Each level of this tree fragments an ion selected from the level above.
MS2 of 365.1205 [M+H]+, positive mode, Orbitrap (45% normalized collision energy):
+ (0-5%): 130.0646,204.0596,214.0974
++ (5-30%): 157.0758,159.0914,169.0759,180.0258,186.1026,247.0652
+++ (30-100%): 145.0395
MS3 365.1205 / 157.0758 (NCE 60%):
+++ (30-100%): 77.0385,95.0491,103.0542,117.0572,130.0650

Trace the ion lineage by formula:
C20H15F2N4O+, minus C10H6F2N2O gives C10H9N2+
Elemental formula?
C20H14F2N4O
Best-matching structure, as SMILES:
O=C(c1cc2c(F)ccc(F)c2[nH]1)N1Cc2cnn(-c3ccccc3)c2C1
